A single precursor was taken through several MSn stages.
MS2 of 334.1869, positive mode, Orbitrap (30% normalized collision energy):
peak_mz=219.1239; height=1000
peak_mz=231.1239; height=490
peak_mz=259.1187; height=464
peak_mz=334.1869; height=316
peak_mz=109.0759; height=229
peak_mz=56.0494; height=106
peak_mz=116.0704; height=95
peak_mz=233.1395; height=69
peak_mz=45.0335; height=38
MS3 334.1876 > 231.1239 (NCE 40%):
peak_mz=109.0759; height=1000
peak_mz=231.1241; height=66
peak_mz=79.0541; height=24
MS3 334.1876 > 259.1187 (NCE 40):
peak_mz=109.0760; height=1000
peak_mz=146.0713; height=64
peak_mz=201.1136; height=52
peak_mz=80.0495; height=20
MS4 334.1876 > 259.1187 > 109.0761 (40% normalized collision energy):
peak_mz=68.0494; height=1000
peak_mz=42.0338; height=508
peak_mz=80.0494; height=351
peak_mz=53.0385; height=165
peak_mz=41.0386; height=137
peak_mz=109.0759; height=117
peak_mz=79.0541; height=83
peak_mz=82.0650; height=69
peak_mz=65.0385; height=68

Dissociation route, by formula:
C16H24N5O3+ -(C4H9NO2)-> C12H15N4O+
C16H24N5O3+ -(C3H9NO)-> C13H15N4O2+ -(C7H6N2O2)-> C6H9N2+
1. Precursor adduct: [M+H]+
2. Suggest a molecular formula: C16H23N5O3
3. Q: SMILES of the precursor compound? CCc1cc(=O)n(CC(=O)NCCOC)c(-n2nc(C)cc2C)n1
